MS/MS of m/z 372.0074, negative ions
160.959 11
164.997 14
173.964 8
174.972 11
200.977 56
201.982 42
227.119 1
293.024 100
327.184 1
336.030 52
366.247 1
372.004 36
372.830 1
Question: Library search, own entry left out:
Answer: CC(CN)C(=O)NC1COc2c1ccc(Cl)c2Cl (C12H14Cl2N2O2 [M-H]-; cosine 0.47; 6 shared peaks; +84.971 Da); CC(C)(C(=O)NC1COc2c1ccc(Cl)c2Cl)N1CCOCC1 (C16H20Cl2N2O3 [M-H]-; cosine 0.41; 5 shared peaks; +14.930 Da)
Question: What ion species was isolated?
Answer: [M+Cl]-
Question: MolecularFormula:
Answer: C15H13Cl2N3O2
Question: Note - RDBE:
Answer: 10
Question: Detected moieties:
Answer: urea, benzene ring, pyridine, aryl chloride
Question: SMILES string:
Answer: O=C(NCc1cccnc1)NC1COc2c1ccc(Cl)c2Cl
Question: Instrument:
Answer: Bruker timsTOF Pro 2
Question: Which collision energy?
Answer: 20/40/60 eV combined
Question: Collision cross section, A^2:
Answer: 256.4
